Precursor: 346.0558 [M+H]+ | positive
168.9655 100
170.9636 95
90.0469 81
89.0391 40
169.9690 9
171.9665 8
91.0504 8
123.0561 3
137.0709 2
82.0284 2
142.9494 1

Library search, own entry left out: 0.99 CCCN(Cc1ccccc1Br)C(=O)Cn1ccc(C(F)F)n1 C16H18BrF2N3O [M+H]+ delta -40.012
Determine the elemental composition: C16H16BrN3O
Precursor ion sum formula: C16H17BrN3O+
Top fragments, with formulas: 168.9655 C7H6Br+; 90.0469 C7H6+; 89.0391 C7H5+
SMILES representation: N#CCCCOc1cccnc1NCc1ccc(Br)cc1
MS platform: Bruker timsTOF Pro 2
Energy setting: 60 eV
Collision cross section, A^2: 172.9
